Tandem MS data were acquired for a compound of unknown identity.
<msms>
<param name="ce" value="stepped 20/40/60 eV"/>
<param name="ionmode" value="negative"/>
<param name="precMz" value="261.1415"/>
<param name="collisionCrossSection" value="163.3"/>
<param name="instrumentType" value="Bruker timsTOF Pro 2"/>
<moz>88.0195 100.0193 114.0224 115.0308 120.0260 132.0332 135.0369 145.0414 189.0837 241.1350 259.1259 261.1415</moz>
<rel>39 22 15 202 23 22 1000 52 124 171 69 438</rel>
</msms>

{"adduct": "[M-H]-", "formula": "C15H19FN2O", "groups": "alcohol, aniline nitrogen, nitrile, benzene ring, aryl fluoride", "smiles": "CC(C)C(O)C1(CNc2ccc(C#N)cc2F)CC1"}
